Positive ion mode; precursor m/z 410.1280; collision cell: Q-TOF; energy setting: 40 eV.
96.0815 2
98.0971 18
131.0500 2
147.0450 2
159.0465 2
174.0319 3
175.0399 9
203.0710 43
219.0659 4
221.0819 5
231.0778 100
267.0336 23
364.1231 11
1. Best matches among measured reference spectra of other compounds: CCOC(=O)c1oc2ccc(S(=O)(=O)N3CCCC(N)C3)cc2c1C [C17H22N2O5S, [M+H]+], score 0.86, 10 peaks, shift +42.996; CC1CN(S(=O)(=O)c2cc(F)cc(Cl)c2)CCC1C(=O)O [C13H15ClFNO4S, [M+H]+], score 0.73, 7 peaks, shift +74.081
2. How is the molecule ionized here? [M+H]+
3. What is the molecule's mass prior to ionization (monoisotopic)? 409.1195
4. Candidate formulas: C12H20F5N5O3S (+0.1 ppm), C15H22F3N5OS2 (-2.6 ppm), C19H23NO7S (+2.9 ppm), C18H24N3O4PS (-4.4 ppm), C12H28NO10PS (+8.7 ppm); 178 CHNOPSFCl formulas within 10 ppm
5. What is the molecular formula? C19H23NO7S
6. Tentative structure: CCOC(=O)c1oc2ccc(S(=O)(=O)N3CCCCCC3C(=O)O)cc2c1C
